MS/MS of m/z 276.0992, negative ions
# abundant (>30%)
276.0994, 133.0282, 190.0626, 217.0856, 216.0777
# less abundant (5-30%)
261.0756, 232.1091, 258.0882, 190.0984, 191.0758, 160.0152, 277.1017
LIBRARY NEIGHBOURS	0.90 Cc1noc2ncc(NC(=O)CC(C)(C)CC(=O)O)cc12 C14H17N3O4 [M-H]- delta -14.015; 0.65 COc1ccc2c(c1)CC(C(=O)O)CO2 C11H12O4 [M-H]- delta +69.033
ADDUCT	[M-H]-
FORMULA	C13H15N3O4
NEUTRAL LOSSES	CH3 (a methyl radical) to 261.0756; H2O (water) to 258.0882; CO2 (carbon dioxide) to 232.1091; C2H4O2 (acetic acid) to 216.0777
GROUPS	carboxylic acid, amide, pyridine
NAME	3-methyl-4-({3-methyl-[1,2]oxazolo[5,4-b]pyridin-5-yl}carbamoyl)butanoic acid
SMILES	Cc1noc2ncc(NC(=O)CC(C)CC(=O)O)cc12
INSTRUMENT	Bruker timsTOF Pro 2
COLLISION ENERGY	20 eV
CCS	164.8
